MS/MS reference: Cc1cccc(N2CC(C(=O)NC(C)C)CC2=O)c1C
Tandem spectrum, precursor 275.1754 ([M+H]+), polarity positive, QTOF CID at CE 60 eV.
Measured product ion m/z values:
30-100%: 77.039, 79.055, 103.055, 105.070, 134.097
5-30%: 91.055, 107.086, 119.074
CCS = 168.7
